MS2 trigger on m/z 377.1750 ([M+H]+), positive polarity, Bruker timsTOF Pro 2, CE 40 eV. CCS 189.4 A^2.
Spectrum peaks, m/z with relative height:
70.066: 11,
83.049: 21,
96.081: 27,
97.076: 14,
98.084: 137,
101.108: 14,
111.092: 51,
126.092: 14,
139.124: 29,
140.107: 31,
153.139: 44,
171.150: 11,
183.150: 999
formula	C19H25ClN4O2
smiles	Clc1cccc(-c2noc(CCN3CCN(C4CCOCC4)CC3)n2)c1
